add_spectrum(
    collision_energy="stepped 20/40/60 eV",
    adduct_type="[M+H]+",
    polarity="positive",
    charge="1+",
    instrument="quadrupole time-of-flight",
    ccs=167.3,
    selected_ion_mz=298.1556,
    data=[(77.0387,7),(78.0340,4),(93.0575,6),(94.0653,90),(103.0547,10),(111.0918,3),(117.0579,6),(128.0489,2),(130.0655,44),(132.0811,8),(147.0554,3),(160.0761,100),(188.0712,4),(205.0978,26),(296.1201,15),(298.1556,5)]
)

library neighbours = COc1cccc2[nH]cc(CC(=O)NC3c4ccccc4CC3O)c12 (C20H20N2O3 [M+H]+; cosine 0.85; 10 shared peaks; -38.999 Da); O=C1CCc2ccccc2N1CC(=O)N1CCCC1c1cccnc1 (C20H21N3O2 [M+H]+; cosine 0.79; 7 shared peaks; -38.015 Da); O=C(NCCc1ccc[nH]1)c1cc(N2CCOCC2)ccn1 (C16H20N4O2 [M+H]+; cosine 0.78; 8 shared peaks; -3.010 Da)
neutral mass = 297.1477
formula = C17H19N3O2
precursor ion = C17H20N3O2+
fragments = 160.0761 C10H10NO+, 130.0655 C9H8N+, 94.0653 C6H8N+
diagnostic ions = 130.0655 = indolylmethyl (quinolinium); 77.0387 = phenyl
groups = amide, methoxy, benzene ring, indole
smiles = COc1cccc2[nH]cc(CC(=O)NCCc3ccc[nH]3)c12
